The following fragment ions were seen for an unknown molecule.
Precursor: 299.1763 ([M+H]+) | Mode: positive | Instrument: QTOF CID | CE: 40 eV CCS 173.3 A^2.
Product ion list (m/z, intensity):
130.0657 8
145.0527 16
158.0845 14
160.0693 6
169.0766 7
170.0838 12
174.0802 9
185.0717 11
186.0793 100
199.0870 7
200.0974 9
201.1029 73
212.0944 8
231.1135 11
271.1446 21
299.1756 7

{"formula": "C18H22N2O2", "rdbe": "9", "groups": "methoxy; aniline nitrogen; benzene ring; pyridine; morpholine", "smiles": "COc1cccc2c(N3CCOC(C4CCC4)C3)nccc12"}
